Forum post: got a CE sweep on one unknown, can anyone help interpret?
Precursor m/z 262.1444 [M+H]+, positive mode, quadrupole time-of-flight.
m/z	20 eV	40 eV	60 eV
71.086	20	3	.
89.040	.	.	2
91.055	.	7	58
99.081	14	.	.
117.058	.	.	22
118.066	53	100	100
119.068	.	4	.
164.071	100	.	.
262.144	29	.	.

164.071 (C9H10NO2+) is most intense at low collision energy but is overtaken by 118.066 (C8H8N+) at high collision energy.
Peak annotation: 164.071 C9H10NO2+, 118.066 C8H8N+, 117.058 C8H7N+, 99.081 C6H11O+, 91.055 C7H7+, 71.086 C5H11+. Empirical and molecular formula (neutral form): C15H19NO3. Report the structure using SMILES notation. CC(C)C(C)C(=O)N1CC(C(=O)O)c2ccccc21.
